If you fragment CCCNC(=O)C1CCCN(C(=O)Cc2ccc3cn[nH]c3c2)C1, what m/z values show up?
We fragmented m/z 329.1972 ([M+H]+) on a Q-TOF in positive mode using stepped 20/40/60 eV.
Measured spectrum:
329.1975 (999), 131.0614 (571), 171.1500 (413), 112.0765 (296), 84.0814 (256), 270.1251 (226), 159.0563 (150), 153.1395 (119), 311.1870 (102), 242.1293 (78), 269.1403 (65), 142.1236 (55)
Ion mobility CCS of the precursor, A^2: 177.2
